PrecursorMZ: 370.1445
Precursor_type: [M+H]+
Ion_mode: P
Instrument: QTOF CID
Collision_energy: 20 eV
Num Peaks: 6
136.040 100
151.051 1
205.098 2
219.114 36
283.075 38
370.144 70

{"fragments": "283.075 C12H15N2O4S+, 219.114 C12H15N2O2+, 136.040 C7H6NO2+", "neutral_losses": "C4H9NO (morpholine) to 283.075", "formula": "C16H23N3O5S", "groups": "amide, methoxy, sulfonamide, pyridine, piperidine, morpholine", "smiles": "COc1ncccc1C(=O)N1CCCC(S(=O)(=O)N2CCOCC2)C1", "name": "4-{[1-(2-methoxypyridine-3-carbonyl)piperidin-3-yl]sulfonyl}morpholine"}
